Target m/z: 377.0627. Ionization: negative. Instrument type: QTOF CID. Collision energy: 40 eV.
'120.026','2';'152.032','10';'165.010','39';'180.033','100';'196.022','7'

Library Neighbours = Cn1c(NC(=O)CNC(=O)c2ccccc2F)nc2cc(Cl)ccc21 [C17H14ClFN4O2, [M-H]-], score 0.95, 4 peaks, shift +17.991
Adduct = [M-H]-
Candidate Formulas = C15H20FO6PS (-0.7 ppm), C17H13ClF2N4O2 (+1.2 ppm), C11H23ClN2O6S2 (+3.6 ppm), C10H18ClF2N4O5P (+7.5 ppm), C14H23Cl2F2O3P (-8.0 ppm); 175 CHNOPSFCl formulas within 10 ppm
Formula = C17H13ClF2N4O2
Fragments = 196.022 C9H4F2NO2-; 180.033 C8H7ClN3-; 152.032 C8H4F2N-
Smiles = Cn1c(NC(=O)CNC(=O)c2ccc(F)cc2F)nc2cc(Cl)ccc21
